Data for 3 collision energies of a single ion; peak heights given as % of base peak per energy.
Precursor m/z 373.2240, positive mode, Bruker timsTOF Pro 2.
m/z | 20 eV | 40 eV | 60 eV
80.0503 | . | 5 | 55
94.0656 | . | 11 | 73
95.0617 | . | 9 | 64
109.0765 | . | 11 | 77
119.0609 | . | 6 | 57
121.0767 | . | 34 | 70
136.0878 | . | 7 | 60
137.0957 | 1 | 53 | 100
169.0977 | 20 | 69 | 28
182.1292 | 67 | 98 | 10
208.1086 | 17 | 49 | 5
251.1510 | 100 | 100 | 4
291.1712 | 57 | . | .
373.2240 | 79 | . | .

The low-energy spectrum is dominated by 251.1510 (C12H19N4O2+), the high-energy spectrum by 137.0957 (C9H13O+).
{"adduct": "[M+H]+", "fragments": "291.1712 C16H23N2O3+, 251.1510 C12H19N4O2+, 208.1086 C10H14N3O2+, 182.1292 C9H16N3O+, 169.0977 C8H13N2O2+, 137.0957 C9H13O+, 136.0878 C7H10N3+, 121.0767 C7H9N2+", "formula": "C20H28N4O3", "smiles": "Cc1cc(C)cc(OCCNC(=O)N2CCOC(C)(c3cnn(C)c3)C2)c1"}
